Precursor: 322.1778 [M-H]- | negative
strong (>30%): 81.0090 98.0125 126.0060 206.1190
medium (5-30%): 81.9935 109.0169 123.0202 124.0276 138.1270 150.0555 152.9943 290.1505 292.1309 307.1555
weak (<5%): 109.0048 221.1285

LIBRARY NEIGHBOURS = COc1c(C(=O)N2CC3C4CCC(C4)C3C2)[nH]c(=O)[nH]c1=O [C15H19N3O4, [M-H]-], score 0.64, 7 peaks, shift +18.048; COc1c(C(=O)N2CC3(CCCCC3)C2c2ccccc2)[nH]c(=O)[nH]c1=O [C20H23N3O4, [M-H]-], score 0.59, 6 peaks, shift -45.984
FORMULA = C16H25N3O4
FRAGMENTS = 126.0060 C4H2N2O3-; 98.0125 C3H2N2O2-; 81.0090 C3HN2O-
RDBE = 6
SMILES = COc1c(C(=O)N2CCC(C)(C)CC(C)(C)C2)[nH]c(=O)[nH]c1=O
INSTRUMENT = Bruker timsTOF Pro 2
COLLISION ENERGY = 60 eV
CCS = 180.1
